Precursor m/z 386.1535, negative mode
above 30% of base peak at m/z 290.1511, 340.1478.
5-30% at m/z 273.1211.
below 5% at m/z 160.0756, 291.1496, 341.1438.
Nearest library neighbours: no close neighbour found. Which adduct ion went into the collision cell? [M+HCOO]-. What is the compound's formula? C16H21F2N3O3. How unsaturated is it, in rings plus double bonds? 7. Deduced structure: CCC(NC(=O)N1CCN(C)C(=O)C1)c1ccccc1OC(F)F. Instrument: Bruker timsTOF Pro 2. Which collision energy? 20 eV. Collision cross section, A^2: 187.9.
